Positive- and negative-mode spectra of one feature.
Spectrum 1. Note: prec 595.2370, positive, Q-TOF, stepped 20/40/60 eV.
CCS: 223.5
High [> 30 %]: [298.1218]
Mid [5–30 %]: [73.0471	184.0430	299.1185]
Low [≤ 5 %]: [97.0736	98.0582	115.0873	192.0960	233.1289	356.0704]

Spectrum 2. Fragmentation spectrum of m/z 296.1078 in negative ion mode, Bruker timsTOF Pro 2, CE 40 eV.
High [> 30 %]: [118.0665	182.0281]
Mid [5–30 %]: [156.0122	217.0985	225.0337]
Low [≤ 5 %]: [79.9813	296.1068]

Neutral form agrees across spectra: 297.1149 from 595.2370 as [2M+H]+; 297.1151 from 296.1078 as [M-H]-.
{"formula": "C13H19N3O3S", "fragments": "from the [M-H]- precursor, 225.0337 C9H9N2O3S-; 182.0281 C8H8NO2S-; 156.0122 C6H6NO2S-; 118.0665 C8H8N-; 79.9813 H2NO2S-", "smiles": "CC(NC(=O)N1CCCC1)c1ccc(S(N)(=O)=O)cc1", "name": "N-[1-(4-sulfamoylphenyl)ethyl]pyrrolidine-1-carboxamide"}
